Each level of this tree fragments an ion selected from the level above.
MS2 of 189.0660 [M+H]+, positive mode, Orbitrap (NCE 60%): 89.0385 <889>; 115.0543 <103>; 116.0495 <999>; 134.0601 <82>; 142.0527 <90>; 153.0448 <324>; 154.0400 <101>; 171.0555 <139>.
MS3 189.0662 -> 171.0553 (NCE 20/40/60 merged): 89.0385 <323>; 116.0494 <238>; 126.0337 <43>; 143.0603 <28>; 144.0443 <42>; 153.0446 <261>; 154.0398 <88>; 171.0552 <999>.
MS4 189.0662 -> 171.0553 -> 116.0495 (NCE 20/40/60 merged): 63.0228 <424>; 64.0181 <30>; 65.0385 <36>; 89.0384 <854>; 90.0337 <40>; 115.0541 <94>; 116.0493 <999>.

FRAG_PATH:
C10H9N2O2+ -(H2O)-> C10H7N2O+ -(C2HNO)-> C8H6N+
FORMULA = C10H8N2O2
NAME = 2-(1H-pyrazol-4-yl)benzoic acid
SMILES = O=C(O)c1ccccc1-c1cn[nH]c1
